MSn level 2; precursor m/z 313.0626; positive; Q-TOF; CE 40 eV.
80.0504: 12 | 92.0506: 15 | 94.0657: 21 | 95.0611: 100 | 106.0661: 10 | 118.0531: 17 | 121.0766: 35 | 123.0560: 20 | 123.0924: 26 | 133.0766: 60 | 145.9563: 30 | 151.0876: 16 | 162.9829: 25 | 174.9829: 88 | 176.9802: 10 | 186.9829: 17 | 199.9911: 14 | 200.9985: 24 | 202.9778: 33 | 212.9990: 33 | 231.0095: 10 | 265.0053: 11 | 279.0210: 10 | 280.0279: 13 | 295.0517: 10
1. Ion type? [M+H]+
2. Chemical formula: C13H14Cl2N4O
3. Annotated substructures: pyridine; pyrazole; aryl chloride
4. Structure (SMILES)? Cn1cc(C2OCCC2Nc2ncc(Cl)cc2Cl)cn1
